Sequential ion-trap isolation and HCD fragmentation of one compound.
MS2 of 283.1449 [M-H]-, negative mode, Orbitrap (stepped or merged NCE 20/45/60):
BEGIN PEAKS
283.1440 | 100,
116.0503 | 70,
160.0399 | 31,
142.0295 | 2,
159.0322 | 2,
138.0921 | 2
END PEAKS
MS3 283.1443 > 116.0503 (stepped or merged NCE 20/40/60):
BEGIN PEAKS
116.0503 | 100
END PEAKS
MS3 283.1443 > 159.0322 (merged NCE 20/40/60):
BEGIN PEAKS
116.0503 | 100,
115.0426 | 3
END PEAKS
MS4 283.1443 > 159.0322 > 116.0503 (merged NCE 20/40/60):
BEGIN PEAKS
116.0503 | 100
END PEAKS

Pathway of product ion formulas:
C17H19N2O2- -(C9H13NO2)-> C8H6N-
C17H19N2O2- -(C8H14N)-> C9H5NO2-
formula: C17H20N2O2
class: Organoheterocyclic compounds > Indoles and derivatives > Indolecarboxylic acids and derivatives
name: tropisetron
smiles: CN1C2CCC1CC(OC(=O)c1c[nH]c3ccccc13)C2
